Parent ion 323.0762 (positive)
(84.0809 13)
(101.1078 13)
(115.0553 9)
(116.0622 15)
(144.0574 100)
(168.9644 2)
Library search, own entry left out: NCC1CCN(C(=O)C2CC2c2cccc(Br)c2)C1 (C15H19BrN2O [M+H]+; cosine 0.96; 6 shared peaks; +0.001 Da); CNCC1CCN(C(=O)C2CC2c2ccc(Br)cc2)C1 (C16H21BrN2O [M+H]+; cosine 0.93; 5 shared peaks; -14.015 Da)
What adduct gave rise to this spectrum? [M+H]+
Give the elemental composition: C15H19BrN2O
Precursor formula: C15H20BrN2O+
Name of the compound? 1-{1-[2-(4-bromophenyl)cyclopropanecarbonyl]pyrrolidin-3-yl}methanamine
Structure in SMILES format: NCC1CCN(C(=O)C2CC2c2ccc(Br)cc2)C1
Instrument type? Bruker timsTOF Pro 2
Collision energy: 40 eV
Collision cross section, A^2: 176.8
